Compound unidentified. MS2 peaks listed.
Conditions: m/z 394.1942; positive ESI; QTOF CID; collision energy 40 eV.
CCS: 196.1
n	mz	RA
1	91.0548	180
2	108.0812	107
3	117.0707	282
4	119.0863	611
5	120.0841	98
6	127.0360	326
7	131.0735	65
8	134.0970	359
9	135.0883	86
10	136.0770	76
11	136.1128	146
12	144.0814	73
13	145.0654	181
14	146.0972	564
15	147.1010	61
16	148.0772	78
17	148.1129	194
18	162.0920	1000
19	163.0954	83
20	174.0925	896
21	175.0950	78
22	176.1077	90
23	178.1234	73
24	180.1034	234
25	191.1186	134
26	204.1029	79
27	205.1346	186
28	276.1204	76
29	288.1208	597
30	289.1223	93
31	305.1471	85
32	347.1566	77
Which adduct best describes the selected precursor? [M+H]+. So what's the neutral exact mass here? 393.1864. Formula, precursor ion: C20H26F2N3O3+. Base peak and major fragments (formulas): 347.1566 C19H21F2N2O2+, 305.1471 C17H19F2N2O+, 288.1208 C17H16F2NO+, 276.1204 C16H16F2NO+, 131.0735 C9H9N+, 127.0360 C7H5F2+, 108.0812 C7H10N+, 91.0548 C7H7+. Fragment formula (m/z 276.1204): C16H16F2NO+. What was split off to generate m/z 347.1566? CH5NO. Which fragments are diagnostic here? 91.0548 = benzyl/tropylium. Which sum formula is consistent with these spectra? C20H25F2N3O3. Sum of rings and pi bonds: 9. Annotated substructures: amide, secondary amine, benzene ring, piperidine, aryl fluoride. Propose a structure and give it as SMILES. CC(=O)NCC12CC(C(=O)NCc3cc(F)cc(F)c3)(C1)C1(CCNCC1)O2.
